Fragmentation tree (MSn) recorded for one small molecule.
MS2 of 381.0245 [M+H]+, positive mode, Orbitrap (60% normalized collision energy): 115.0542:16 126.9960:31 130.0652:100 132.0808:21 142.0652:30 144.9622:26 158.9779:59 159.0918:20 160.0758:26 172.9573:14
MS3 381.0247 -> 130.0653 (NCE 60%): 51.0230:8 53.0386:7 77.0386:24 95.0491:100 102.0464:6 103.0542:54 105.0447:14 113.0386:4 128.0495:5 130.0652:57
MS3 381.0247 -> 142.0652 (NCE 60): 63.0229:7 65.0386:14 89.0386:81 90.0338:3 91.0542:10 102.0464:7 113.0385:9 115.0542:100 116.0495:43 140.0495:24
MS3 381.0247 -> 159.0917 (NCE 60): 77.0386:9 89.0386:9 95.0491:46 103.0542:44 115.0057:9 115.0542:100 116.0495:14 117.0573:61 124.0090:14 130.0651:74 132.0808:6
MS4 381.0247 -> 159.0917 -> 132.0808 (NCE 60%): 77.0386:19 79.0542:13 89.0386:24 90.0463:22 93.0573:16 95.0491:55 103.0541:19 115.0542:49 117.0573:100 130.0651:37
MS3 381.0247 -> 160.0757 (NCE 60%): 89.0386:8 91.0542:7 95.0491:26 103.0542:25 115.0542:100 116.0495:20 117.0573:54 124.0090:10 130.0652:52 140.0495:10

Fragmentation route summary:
C15H14ClN4O2S2+ -(C6H6ClN3O2S2)-> C9H8N+
C15H14ClN4O2S2+ -(C5H6ClN3O2S2)-> C10H8N+
C15H14ClN4O2S2+ -(C5H3ClN2O2S2)-> C10H11N2+ -(CHN)-> C9H10N+
FORMULA: C15H13ClN4O2S2
SMILES: NCCc1cn(S(=O)(=O)c2c(Cl)nc3sccn23)c2ccccc12
